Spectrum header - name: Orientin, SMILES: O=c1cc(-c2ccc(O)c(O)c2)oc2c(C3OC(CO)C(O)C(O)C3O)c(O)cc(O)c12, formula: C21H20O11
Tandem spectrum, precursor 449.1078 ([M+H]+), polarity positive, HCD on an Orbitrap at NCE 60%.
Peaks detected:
137.023 <20>  299.055 <100> [C16H11O6+]  300.063 <74> [C16H12O6+]  311.055 <18> [C17H11O6+]  313.071 <33> [C17H13O6+]  329.065 <85> [C17H13O7+]  339.086 <22>  353.065 <12> [C19H13O7+]
